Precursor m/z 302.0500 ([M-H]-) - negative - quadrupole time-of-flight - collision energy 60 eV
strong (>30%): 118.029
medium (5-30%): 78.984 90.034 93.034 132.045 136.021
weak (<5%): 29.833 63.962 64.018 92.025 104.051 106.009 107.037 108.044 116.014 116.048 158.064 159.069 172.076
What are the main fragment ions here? 136.021 C7H3FNO-, 118.029 C7H4NO-, 93.034 C6H5O-, 92.025 C6H4O-, 90.034 C6H4N-
Formula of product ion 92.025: C6H4O-
Single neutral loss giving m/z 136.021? C5H10O4S
Elemental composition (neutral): C12H14FNO5S
Please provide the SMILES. CC(C)(C(=O)Nc1cc(C(=O)O)ccc1F)S(C)(=O)=O
Substance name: 4-fluoro-3-(2-methanesulfonyl-2-methylpropanamido)benzoic acid
